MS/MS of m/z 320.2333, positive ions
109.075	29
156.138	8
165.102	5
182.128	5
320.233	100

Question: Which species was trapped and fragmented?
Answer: [M+H]+
Question: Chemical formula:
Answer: C18H29N3O2
Question: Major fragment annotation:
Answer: 165.102 C9H13N2O+; 156.138 C9H18NO+; 109.075 C6H9N2+
Question: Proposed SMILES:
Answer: Cc1n[nH]c(C)c1CC(C)C(=O)NC1CCCC12CCOCC2
Question: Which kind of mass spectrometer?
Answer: Orbitrap ID-X
Question: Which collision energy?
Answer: NCE 20
